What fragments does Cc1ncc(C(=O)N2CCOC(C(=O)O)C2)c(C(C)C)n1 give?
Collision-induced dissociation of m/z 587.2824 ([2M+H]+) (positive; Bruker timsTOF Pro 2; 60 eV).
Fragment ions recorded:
{81.069, 99} / {135.095, 67} / {163.086, 587} / {165.102, 131} / {294.144, 999}
Collision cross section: 230.8
